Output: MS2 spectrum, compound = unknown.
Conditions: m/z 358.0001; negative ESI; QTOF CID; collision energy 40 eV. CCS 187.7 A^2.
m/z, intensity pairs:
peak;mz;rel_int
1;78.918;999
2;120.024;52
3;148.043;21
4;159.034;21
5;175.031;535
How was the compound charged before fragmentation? [M-H]-. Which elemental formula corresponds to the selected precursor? C16H10BrFN3O-. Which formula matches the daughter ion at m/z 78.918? Br-. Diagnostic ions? 78.918 = bromide. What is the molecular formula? C16H11BrFN3O. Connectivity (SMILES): O=C(Nc1cnn(-c2ccccc2F)c1)c1cccc(Br)c1.
